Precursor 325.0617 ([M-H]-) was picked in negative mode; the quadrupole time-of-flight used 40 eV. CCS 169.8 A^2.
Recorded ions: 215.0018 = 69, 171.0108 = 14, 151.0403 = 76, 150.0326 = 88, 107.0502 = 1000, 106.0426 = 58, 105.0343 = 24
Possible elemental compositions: C12H14N4O5S (+1.5 ppm), C13H15F4O3P (-1.6 ppm), C14H12F2N2O5 (-7.5 ppm); 92 CHNOPSFCl formulas within 10 ppm
Neutral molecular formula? C12H14N4O5S
State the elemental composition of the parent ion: C12H13N4O5S-
Structure, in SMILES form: Cc1cc(C(=O)O)c(O)c(S(=O)(=O)Nc2nnn(C)c2C)c1
